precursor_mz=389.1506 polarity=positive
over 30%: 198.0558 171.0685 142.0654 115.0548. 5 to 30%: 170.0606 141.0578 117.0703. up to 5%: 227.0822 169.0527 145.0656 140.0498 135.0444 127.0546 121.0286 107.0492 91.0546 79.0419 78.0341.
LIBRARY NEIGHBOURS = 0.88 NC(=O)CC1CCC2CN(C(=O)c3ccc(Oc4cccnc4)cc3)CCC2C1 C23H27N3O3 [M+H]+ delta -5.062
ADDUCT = [M+H]+
CANDIDATE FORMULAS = C23H20N2O4 (+2.6 ppm), C12H26ClFN6O3S (-6.8 ppm), C20H21F5O2 (-7.3 ppm); 125 CHNOPSFCl formulas within 10 ppm
FORMULA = C23H20N2O4
SMILES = O=C(c1ccc(Oc2cccnc2)cc1)N1CCCC1c1ccc2c(c1)OCO2
INSTRUMENT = Bruker timsTOF Pro 2
COLLISION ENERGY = 60 eV
CCS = 185.6
